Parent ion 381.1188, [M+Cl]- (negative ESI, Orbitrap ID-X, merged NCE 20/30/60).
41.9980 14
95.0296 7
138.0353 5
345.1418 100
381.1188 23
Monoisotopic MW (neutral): 346.1493. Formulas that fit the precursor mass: C19H20F2N2O2 (+0.3 ppm), C11H24F2N4O4S (+2.2 ppm), C11H27N2O8P (-3.2 ppm); 34 CHNOPSFCl formulas within 5 ppm. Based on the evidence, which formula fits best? C19H20F2N2O2. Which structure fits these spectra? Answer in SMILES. CC(C)(CNC(=O)c1cccc(F)c1)CNC(=O)c1cccc(F)c1.
